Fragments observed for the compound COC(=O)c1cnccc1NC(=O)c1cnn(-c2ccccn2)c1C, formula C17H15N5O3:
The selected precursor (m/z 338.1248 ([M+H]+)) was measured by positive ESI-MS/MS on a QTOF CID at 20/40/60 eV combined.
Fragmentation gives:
ions <- data.frame(Mz = c(78.035, 131.061, 145.040, 154.050, 186.067, 338.125),
  i = c(0.139, 0.028, 0.099, 0.034, 1.000, 0.460))
